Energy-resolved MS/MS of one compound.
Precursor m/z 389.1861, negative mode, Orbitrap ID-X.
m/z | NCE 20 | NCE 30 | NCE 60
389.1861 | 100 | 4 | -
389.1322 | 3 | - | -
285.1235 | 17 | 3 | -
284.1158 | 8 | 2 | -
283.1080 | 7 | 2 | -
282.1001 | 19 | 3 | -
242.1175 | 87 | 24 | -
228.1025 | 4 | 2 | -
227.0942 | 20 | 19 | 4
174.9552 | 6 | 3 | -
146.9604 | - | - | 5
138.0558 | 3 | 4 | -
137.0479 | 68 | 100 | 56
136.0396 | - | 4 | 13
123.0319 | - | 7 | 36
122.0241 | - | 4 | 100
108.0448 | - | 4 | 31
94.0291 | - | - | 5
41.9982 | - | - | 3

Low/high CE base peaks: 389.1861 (C24H25N2O3-) / 122.0241 (C6H4NO2-).
Precursor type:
[M-H]-
Neutral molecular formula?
C24H26N2O3
SMILES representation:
Cc1ccc(COc2cn(CC(=O)NCCc3ccccc3)c(C)cc2=O)cc1
